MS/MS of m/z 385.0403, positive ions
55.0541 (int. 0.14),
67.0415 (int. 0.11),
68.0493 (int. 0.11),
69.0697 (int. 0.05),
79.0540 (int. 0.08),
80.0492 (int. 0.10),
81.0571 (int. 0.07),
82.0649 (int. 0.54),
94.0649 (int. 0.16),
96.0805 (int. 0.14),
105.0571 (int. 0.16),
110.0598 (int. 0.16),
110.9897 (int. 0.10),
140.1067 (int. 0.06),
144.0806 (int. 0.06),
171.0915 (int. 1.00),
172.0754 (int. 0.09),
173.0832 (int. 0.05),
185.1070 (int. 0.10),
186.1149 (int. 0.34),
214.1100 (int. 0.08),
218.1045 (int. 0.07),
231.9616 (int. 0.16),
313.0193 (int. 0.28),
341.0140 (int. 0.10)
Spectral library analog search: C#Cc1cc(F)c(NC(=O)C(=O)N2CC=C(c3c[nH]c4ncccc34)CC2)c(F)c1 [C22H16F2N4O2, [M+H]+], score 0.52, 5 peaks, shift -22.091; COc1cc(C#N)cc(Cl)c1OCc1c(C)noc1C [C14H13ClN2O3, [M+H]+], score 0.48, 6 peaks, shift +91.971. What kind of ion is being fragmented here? [M+H]+. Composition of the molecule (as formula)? C15H17IN2O2. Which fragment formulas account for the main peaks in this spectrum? 313.0193 C12H14IN2+; 231.9616 C7H7IN+; 186.1149 C12H14N2+; 171.0915 C11H11N2+; 82.0649 C5H8N+. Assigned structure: O=C1C(N2CCOCC2)=CCCN1c1ccc(I)cc1. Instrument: Orbitrap ID-X. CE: 60% (normalized).
